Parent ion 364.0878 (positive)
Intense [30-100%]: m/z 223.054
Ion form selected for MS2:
[M+H]+
What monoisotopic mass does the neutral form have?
363.0808
Molecular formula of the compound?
C17H18ClN3O2S
Propose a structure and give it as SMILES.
Cc1c(Cl)cccc1NC(=O)CSc1nc(=O)[nH]c2c1CCCC2
Instrument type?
Orbitrap ID-X
CE:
20% (normalized)
